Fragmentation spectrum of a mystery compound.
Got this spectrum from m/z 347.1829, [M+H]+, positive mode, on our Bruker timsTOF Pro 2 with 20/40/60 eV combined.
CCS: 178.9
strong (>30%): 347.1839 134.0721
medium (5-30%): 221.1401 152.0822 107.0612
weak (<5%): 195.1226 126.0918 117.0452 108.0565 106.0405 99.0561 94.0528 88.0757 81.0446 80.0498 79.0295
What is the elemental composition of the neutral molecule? C16H22N6O3
Proposed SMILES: Cc1cc(NC(=O)C(C)N2CCOC(CNc3cccnn3)C2)no1
